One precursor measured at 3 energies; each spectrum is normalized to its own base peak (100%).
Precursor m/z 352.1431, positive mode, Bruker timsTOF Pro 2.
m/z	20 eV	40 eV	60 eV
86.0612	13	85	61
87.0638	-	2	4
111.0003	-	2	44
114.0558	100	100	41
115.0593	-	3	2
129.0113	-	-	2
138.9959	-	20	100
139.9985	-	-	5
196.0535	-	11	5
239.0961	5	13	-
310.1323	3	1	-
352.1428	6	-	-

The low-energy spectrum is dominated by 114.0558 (C5H8NO2+), the high-energy spectrum by 138.9959 (C7H4ClO+).
adduct	[M+H]+
fragments	239.0961 C12H16ClN2O+, 196.0535 C10H11ClNO+, 138.9959 C7H4ClO+, 114.0558 C5H8NO2+, 111.0003 C6H4Cl+, 86.0612 C4H8NO+
formula	C17H22ClN3O3
smiles	CC(=O)N(C)CC(=O)N1CCCN(C(=O)c2ccc(Cl)cc2)CC1
name	N-{2-[4-(4-chlorobenzoyl)-1,4-diazepan-1-yl]-2-oxoethyl}-N-methylacetamide
